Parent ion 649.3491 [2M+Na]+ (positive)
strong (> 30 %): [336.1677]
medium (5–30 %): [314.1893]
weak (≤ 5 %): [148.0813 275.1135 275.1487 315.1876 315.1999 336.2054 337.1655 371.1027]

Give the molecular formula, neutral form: C18H23N3O2
Note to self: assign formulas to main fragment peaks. 336.1677 C18H23N3NaO2+
Which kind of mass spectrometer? Bruker timsTOF Pro 2
Energy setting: stepped 20/40/60 eV
CCS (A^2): 255.7
